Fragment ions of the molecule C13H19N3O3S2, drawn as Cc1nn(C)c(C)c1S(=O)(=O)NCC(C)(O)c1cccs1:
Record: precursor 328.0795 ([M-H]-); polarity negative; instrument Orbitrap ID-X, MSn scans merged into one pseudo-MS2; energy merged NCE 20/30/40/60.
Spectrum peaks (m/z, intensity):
63.9623(72) | 64.9701(110) | 77.9655(58) | 78.9733(52) | 79.9811(30) | 82.9954(186) | 94.0537(66) | 107.0615(54) | 109.0772(643) | 173.0388(999) | 174.0342(34) | 188.0497(144) | 226.0654(133) | 244.0755(581) | 328.0786(160)
